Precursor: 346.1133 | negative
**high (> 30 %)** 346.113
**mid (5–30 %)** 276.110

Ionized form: [M-H]-. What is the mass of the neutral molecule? 347.1205. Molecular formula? C13H16F3N5O3. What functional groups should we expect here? alcohol; tertiary amine; pyrrolidine; imidazole; pyrimidine; trifluoromethyl. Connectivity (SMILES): Cn1c(=O)c2[nH]c(CN3CCC(O)(C(F)(F)F)C3)nc2n(C)c1=O. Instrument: Orbitrap ID-X. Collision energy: NCE 20.
